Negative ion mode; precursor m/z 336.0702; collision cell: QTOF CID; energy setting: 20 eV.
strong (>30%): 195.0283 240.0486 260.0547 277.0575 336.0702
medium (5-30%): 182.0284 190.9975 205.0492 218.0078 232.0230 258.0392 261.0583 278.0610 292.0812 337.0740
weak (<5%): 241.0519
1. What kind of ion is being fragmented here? [M-H]-
2. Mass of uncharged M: 337.0784
3. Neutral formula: C16H16FNO4S
4. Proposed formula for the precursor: C16H15FNO4S-
5. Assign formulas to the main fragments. 292.0812 C15H15FNO2S-; 260.0547 C14H11FNOS-; 258.0392 C14H9FNOS-; 240.0486 C14H10NOS-; 218.0078 C11H5FNOS-; 195.0283 C10H8FOS-; 190.9975 C10H4FOS-
6. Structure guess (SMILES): COCc1c(C(=O)N2CCCC2C(=O)O)sc2cccc(F)c12
